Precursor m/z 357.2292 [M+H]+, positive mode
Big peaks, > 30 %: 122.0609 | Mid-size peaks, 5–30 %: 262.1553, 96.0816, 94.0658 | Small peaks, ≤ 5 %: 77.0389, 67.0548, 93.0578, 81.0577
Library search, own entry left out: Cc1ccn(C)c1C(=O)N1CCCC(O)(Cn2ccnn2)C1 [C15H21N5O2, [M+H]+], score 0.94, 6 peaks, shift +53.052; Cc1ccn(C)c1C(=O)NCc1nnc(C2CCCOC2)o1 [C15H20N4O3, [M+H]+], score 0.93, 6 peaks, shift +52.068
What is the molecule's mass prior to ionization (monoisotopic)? 356.2212
Formula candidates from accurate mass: C20H28N4O2 (+2.0 ppm), C16H33FO7 (+2.5 ppm), C17H34F2O3S (+6.3 ppm), C16H34ClFN2O3 (-6.4 ppm), C25H28N2 (-9.3 ppm); 35 CHNOPSFCl formulas within 10 ppm
Assigned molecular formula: C20H28N4O2
What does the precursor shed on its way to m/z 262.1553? C6H9N
Known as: N-[4-(1,3-dimethyl-1H-pyrrole-2-amido)cyclohexyl]-1,3-dimethyl-1H-pyrrole-2-carboxamide
2D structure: Cc1ccn(C)c1C(=O)NC1CCC(NC(=O)c2c(C)ccn2C)CC1
Instrument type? Bruker timsTOF Pro 2
CE: 20/40/60 eV combined
Collision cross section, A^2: 187.8
